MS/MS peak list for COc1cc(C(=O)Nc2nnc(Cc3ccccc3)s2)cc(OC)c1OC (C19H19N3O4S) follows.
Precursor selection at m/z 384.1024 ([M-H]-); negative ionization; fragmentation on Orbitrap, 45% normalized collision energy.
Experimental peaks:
HIGH	220.0491	235.0724	354.0553
MID	57.9756	189.0368	205.0255	219.0415	369.0780
LOW	137.0247	191.0465	340.0765	368.0721
